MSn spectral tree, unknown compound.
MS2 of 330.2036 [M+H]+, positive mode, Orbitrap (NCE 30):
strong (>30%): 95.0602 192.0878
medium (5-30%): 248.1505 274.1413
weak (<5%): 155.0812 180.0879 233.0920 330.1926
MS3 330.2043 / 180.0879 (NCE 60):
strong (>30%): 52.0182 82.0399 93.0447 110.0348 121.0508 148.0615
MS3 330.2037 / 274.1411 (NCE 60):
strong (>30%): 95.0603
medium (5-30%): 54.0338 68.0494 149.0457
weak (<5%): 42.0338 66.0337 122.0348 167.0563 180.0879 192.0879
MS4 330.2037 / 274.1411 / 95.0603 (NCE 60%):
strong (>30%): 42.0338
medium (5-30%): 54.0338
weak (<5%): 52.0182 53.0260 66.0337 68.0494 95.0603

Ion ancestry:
C16H24N7O+, minus C9H14N2 gives C7H10N5O+
C16H24N7O+, minus C4H8 gives C12H16N7O+, minus C7H9N5O gives C5H7N2+
Molecular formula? C16H23N7O. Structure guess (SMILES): COc1nc(N(C)Cc2cnn(C)c2)nc2c1cnn2C(C)(C)C.
